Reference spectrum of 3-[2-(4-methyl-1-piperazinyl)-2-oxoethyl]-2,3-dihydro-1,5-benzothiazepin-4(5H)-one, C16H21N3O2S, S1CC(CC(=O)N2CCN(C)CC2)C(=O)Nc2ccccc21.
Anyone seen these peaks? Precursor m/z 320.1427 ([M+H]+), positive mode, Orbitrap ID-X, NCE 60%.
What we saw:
- S, above 30% of base peak: 101.1072	124.0214	150.0371	164.0527	192.0476	220.0427
- M, 5-30%: 58.0650	131.0728	136.0215	164.0164	174.0372	202.0321
